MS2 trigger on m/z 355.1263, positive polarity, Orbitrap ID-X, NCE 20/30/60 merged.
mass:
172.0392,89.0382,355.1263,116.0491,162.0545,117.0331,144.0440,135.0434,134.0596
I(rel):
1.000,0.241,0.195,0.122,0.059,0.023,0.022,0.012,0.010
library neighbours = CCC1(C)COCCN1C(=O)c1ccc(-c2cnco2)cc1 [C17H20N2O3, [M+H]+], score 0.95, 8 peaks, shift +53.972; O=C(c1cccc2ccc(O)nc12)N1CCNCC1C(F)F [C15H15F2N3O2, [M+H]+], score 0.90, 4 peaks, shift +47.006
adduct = [M+H]+
formula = C17H17F3N2O3
fragments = 172.0392 C10H6NO2+; 116.0491 C8H6N+; 89.0382 C7H5+
groups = amide; alcohol; benzene ring; trifluoromethyl
smiles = C(F)(F)(F)C1(O)CCCN(C(=O)c2ccc(-c3cnco3)cc2)CC1
